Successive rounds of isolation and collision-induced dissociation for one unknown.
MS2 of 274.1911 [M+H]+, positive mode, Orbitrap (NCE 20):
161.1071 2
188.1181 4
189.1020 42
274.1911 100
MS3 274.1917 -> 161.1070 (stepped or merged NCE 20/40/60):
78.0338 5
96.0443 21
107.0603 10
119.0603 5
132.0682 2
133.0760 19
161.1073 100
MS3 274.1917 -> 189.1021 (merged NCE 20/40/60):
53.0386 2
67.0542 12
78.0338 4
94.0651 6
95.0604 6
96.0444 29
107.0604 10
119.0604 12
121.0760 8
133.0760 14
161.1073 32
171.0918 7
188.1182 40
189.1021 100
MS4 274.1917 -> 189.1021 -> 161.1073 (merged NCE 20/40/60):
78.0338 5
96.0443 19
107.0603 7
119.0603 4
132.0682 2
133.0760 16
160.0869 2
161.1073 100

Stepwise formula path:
C16H24N3O+ -(C6H11NO)-> C10H13N2+
C16H24N3O+ -(C5H11N)-> C11H13N2O+ -(CO)-> C10H13N2+
{"formula": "C16H23N3O", "smiles": "O=C(NC1CCCC1)C1CCCN(c2ccccn2)C1"}
